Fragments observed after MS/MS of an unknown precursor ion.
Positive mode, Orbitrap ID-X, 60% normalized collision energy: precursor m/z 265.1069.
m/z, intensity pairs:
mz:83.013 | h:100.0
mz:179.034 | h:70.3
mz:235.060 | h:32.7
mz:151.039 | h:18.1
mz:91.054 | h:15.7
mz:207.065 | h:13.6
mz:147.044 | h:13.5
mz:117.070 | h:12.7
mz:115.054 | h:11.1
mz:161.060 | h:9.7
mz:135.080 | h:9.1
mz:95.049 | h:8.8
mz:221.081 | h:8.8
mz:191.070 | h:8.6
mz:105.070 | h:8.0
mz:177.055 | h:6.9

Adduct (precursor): [M+H]+. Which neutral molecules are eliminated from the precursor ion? C3H6O2 (C3H6O2 (methyl acetate or propionic acid)) to 191.070. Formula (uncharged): C14H16O5. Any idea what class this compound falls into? Phenylpropanoids and polyketides / Coumarins and derivatives. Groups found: methoxy; benzene ring. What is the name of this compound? 4,7,8-trimethoxy-3,5-dimethylchromen-2-one. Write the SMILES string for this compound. COc1cc(C)c2c(OC)c(C)c(=O)oc2c1OC. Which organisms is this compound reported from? Leucas inflata, Juniperus sabina.
